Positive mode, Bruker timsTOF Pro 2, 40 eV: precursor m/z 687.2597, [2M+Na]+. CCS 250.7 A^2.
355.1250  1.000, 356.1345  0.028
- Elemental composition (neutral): C15H19F3N2O3
